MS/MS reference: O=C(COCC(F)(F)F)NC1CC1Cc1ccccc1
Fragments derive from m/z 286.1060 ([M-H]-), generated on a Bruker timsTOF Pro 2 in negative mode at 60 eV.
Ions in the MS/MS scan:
	picco 68.997 int. 21 "C3HO2-"
	picco 69.001 int. 7
	picco 79.000 int. 100 "C2HF2O-"
	picco 96.007 int. 5
	picco 101.040 int. 2 "C8H5-"
	picco 107.052 int. 9
	picco 116.014 int. 6
	picco 129.072 int. 5
	picco 140.049 int. 6 "C10H6N-"
	picco 166.066 int. 6
